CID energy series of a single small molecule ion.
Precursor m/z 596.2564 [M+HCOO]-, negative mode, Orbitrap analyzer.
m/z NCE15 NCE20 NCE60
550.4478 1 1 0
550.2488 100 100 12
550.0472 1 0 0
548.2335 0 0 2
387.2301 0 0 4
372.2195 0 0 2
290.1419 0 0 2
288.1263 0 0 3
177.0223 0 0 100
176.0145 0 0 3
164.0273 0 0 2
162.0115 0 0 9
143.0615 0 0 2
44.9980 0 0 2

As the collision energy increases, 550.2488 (C31H38Cl2N5-) gives way to 177.0223 (C9H6ClN2-) as the dominant ion.
Formula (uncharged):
C31H39Cl2N5
What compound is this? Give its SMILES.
n1ccc(NCCCCCCN(C)CCCCCCNc2ccnc3cc(Cl)ccc23)c2ccc(Cl)cc12
